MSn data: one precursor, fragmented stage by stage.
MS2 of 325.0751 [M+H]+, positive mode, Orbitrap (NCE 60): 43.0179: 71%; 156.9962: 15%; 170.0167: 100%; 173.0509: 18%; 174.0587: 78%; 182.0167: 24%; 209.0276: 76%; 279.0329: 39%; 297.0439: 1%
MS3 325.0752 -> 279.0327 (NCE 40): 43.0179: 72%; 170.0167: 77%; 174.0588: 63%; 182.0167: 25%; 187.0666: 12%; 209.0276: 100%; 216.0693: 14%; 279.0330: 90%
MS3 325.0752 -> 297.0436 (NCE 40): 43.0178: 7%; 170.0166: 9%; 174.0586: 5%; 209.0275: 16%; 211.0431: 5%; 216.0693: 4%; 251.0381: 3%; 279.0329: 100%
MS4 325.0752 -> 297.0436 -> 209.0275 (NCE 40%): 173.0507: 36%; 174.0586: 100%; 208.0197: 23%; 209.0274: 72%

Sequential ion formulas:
C15H15ClFN2O3+ -(C2H6O)-> C13H9ClFN2O2+
C15H15ClFN2O3+ -(C2H4)-> C13H11ClFN2O3+ -(C3H4O3)-> C10H7ClFN2+
Question: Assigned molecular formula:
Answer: C15H14ClFN2O3
Question: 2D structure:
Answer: CCOC(=O)c1nn(-c2ccc(F)cc2Cl)c(C)c1C(C)=O
